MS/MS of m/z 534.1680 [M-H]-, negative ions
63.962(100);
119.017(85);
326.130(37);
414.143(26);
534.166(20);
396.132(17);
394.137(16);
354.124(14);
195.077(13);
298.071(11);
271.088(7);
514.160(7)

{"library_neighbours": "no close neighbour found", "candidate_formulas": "C24H25N9O4S (+0.5 ppm), C23H32ClF6NO2S (+1.2 ppm), C19H32Cl2N9O3P (+1.9 ppm), C23H29F4N3O5S (-2.1 ppm); 226 CHNOPSFCl formulas within 5 ppm", "formula": "C23H29F4N3O5S", "fragments": "514.160 C23H27F3N3O5S-, 119.017 C4H7O2S-, 63.962 O2S-", "neutral_losses": "FH (hydrogen fluoride) to 514.160", "groups": "amide, sulfone, ketone, secondary amine, benzene ring, trifluoromethyl, aryl fluoride", "smiles": "C(=O)(NC1CC1)C(=O)C(CC)NC(=O)C(CS(=O)(=O)CC1CC1)NC(c1ccc(F)cc1)C(F)(F)F", "instrument": "Orbitrap ID-X, MSn scans merged into one pseudo-MS2", "collision_energy": "NCE 15/20/40/60 merged"}
